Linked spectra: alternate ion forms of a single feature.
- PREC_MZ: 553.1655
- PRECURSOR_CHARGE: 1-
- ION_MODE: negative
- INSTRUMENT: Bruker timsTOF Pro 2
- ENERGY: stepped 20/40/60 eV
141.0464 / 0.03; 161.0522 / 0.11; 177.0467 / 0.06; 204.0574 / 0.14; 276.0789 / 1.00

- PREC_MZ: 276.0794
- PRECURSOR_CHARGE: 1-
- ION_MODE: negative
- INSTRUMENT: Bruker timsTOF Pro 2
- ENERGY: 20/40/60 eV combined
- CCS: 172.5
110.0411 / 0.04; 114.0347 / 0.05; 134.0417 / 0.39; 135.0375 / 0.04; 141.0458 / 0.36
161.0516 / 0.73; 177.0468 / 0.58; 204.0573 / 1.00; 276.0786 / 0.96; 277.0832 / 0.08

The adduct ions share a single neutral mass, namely 277.0864 from 553.1655 as [2M-H]-, 277.0867 from 276.0794 as [M-H]-.
1. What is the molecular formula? C13H12FN3O3
2. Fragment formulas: from the [2M-H]- precursor, 276.0789 C13H11FN3O3-; 204.0574 C10H7FN3O-; 161.0522 C9H6FN2-
3. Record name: 3-{[1-(2-fluorophenyl)-1H-pyrazol-4-yl]formamido}propanoic acid
4. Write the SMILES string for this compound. O=C(O)CCNC(=O)c1cnn(-c2ccccc2F)c1
